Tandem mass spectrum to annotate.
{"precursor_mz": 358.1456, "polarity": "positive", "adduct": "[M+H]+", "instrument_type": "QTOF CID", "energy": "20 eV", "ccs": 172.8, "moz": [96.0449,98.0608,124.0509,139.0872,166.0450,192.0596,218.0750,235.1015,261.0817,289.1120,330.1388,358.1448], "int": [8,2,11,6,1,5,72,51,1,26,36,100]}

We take [M+H]+, so the intact neutral weighs 358.1456 - 1.0073 = 357.1383 Da.
Of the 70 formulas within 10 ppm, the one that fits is C16H19N7OS (+3.2 ppm, RDBE 11).
Fragment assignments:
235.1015 C11H15N4S+, loss of C5H5N3O
218.0750 C11H12N3S+, loss of C5H8N4O
192.0596 C9H10N3S+, loss of C7H10N4O
124.0509 C5H6N3O+, loss of C11H14N4S
96.0449 C5H6NO+, loss of C11H14N6S
Fragment-to-structure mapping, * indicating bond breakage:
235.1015 *N1CCN(c2ncnc3sc(C)cc23)CC1
218.0750 *CCN(CC*)c1ncnc2sc(C)cc12
124.0509 *C(=O)Cc1cnnn1C
Best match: Cc1cc2c(N3CCN(C(=O)Cc4cnnn4C)CC3)ncnc2s1 [C16H19N7OS]
